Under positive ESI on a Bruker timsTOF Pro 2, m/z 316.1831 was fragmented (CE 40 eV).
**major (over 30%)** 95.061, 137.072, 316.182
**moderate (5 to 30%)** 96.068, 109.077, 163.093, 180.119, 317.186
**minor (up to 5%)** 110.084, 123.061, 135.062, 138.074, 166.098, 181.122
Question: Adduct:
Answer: [M+H]+
Question: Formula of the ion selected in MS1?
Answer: C18H23FN3O+
Question: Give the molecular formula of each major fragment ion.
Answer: 180.119 C11H15FN+; 166.098 C8H12N3O+; 163.093 C11H12F+; 137.072 C7H9N2O+; 135.062 C9H8F+
Question: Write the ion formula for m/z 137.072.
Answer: C7H9N2O+
Question: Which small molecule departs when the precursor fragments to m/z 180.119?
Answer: C7H8N2O
Question: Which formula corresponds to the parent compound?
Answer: C18H22FN3O
Question: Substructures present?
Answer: amide; benzene ring; imidazole; aryl fluoride
Question: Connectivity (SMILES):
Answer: CC1CN(C(=O)CCc2cncn2C)CCc2ccc(F)cc21
